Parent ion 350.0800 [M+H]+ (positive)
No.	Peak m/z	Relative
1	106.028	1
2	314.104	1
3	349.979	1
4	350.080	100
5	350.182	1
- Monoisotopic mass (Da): 349.0730
- Based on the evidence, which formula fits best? C18H12ClN5O
- Instrument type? Orbitrap ID-X
- Which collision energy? 20% (normalized)
